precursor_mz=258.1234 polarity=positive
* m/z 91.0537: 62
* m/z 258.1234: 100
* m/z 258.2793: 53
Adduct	[M+H-H2O]+
Formula	C14H17N3O3
Smiles	NC(=O)C1CCC2CN1C(=O)N2OCc1ccccc1
Instrument	Orbitrap ID-X
Collision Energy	20% (normalized)
